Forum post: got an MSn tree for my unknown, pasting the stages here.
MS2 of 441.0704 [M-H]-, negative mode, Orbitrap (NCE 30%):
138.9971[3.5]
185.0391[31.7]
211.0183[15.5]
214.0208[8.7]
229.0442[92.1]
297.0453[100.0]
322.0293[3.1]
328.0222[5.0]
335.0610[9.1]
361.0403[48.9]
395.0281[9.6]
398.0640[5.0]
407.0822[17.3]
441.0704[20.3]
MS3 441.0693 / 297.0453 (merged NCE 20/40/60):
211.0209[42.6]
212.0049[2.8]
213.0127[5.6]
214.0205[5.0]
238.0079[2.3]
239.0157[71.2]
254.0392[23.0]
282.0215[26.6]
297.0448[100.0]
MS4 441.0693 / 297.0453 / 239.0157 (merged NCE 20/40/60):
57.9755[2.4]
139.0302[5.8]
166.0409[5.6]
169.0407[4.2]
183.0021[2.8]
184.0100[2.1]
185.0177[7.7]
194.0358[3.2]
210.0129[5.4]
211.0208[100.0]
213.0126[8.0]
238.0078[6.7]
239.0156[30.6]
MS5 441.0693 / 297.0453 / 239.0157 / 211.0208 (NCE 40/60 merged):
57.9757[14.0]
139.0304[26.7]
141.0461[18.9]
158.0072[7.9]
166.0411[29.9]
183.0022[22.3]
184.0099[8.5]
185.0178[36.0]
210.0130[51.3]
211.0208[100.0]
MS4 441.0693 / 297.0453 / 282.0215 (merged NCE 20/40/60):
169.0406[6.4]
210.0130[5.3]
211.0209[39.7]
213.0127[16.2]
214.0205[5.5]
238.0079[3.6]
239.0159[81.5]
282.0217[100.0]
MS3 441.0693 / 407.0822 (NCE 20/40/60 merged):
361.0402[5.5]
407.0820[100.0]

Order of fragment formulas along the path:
C20H17N4O4S2-, minus H2S gives C20H15N4O4S-
1. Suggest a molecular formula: C20H18N4O4S2
2. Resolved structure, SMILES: CCOC(=O)Cc1csc(NC(=O)c2sc3nc4ccc(OC)cc4cc3c2N)n1
